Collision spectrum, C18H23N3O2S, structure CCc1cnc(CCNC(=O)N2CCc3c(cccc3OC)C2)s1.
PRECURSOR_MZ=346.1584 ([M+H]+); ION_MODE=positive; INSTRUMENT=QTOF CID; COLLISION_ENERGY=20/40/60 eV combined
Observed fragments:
30-100%: 140.053 [C7H10NS+]	164.108 [C10H14NO+]	183.059 [C8H11N2OS+]
5-30%: 87.027	125.030 [C6H7NS+]	127.045 [C6H9NS+]	135.081 [C9H11O+]	175.063 [C10H9NO2+]	185.056
0-5%: 190.087 [C11H12NO2+]	346.159 [C18H24N3O2S+]
CCS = 188.1
